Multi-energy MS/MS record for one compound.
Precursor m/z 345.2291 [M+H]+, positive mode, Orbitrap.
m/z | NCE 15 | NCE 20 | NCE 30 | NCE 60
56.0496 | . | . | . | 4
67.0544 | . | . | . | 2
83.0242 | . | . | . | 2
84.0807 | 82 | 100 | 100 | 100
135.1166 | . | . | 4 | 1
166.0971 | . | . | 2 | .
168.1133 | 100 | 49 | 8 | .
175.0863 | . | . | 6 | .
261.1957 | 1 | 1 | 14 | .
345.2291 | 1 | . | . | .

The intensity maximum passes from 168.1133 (C8H14N3O+) at low energy to 84.0807 (C5H10N+) at high energy.
1. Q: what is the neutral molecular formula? C19H28N4O2
2. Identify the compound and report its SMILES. Cc1noc(C2CCCCN2C(=O)NC2CC3CC2C2CCCC32)n1
